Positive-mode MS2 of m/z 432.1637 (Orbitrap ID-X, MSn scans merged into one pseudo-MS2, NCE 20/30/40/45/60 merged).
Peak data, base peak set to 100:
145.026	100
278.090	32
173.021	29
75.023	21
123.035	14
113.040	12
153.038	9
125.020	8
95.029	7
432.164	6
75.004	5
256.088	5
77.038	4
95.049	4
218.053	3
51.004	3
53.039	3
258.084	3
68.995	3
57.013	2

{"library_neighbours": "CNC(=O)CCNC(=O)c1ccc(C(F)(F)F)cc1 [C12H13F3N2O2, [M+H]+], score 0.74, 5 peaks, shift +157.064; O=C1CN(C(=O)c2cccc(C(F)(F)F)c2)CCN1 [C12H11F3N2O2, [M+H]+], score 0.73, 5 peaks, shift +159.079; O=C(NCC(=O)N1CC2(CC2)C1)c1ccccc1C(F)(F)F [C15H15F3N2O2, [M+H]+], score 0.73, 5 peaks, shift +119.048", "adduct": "[M+H]+", "formula": "C21H20F3N5O2", "fragments": "278.090 C14H11F3N3+; 173.021 C8H4F3O+; 145.026 C7H4F3+; 125.020 C7H3F2+; 75.023 C6H3+", "rdbe": "13", "smiles": "CC(C)c1cc(=O)nc(-n2nc(C3CC3)cc2NC(=O)c2ccccc2C(F)(F)F)[nH]1"}
